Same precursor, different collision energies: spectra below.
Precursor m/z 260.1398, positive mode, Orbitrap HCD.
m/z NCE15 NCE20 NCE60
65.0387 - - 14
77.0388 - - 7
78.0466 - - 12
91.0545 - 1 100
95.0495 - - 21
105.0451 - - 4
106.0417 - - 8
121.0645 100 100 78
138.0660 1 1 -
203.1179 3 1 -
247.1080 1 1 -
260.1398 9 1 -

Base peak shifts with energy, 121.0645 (C8H9O+) first, then 91.0545 (C7H7+) at the top of the ramp.
1. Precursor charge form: [M+H]+
2. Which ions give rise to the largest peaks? 121.0645 C8H9O+, 95.0495 C6H7O+, 91.0545 C7H7+, 78.0466 C6H6+, 65.0387 C5H5+
3. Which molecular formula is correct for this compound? C14H17N3O2
4. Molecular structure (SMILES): COc1cccc(CN(C)C(=O)c2[nH]ncc2C)c1
